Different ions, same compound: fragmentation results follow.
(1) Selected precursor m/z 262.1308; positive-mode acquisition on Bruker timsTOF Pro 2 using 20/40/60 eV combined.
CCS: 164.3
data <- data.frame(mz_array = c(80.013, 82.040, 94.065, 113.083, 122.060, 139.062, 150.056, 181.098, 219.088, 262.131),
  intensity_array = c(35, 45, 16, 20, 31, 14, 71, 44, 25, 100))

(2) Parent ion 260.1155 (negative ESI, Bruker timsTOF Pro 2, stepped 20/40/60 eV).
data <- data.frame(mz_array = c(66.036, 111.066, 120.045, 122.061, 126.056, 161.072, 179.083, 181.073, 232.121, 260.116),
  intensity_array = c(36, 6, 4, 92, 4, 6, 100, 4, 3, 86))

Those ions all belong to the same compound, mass 261.1235 from 262.1308 as [M+H]+, 261.1228 from 260.1155 as [M-H]-.
{"formula": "C12H15N5O2", "fragments": "from the [M+H]+ precursor, 181.098 C9H13N2O2+, 150.056 C8H8NO2+, 122.060 C7H8NO+, 82.040 C3H4N3+, 80.013 C4H2NO+", "smiles": "CN(Cc1nnc[nH]1)C(=O)c1onc2c1CCCC2"}
